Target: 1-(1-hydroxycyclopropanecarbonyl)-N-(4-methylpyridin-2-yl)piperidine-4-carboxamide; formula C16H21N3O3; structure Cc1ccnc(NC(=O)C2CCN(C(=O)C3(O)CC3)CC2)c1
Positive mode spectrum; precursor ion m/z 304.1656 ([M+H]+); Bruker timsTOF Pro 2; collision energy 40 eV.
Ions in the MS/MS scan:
ProductMz | I(rel)
:--- | :---
109.0765 | 100
112.0761 | 53
84.0808 | 52
173.1079 | 20
122.0970 | 19
168.1026 | 18
150.0920 | 15
92.0498 | 14
201.1029 | 12
185.1078 | 11
94.0656 | 7
178.0869 | 5
196.0968 | 3
82.0648 | 3
108.0815 | 3
159.0916 | 3
